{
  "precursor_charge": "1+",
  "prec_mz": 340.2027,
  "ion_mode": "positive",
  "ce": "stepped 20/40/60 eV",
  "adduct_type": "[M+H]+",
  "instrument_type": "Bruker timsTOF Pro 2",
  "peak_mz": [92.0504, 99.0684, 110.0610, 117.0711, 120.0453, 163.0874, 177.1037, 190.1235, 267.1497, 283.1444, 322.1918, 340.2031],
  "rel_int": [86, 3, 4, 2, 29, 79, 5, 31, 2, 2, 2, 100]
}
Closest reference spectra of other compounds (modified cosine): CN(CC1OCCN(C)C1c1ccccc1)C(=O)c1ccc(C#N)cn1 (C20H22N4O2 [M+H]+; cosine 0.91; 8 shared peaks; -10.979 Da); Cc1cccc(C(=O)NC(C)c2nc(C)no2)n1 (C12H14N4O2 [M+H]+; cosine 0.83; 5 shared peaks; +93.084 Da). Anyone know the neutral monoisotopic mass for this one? 339.1947. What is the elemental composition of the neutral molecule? C20H25N3O2. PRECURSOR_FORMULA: C20H26N3O2+. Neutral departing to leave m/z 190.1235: C8H10N2O. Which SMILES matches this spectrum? Cc1cccc(C(=O)N(C)CC2OCCN(C)C2c2ccccc2)n1.
